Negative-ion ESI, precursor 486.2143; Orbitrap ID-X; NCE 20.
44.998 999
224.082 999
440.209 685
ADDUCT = [M+HCOO]-
FORMULA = C26H27N5O2
FRAGMENTS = 440.209 C26H26N5O2-, 224.082 C13H10N3O-
NAME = N-(1-BENZYLPIPERIDIN-4-YL)-2-{2-OXO-3-PHENYL-1H,2H,3H-IMIDAZO[4,5-B]PYRIDIN-1-YL}ACETAMIDE
SMILES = O=C(Cn1c(=O)n(-c2ccccc2)c2ncccc21)NC1CCN(Cc2ccccc2)CC1
